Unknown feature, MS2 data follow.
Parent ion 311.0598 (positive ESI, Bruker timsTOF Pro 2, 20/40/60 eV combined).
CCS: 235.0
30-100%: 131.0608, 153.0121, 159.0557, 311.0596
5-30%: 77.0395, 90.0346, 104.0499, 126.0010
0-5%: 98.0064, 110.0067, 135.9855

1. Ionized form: [M+H]+
2. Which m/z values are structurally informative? 77.0395 = phenyl
3. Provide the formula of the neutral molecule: C15H10N4O2S
4. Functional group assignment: benzene ring, thiophene, pyrimidine
5. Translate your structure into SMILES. O=c1[nH]c2ccccc2nc1Cn1cnc2ccsc2c1=O
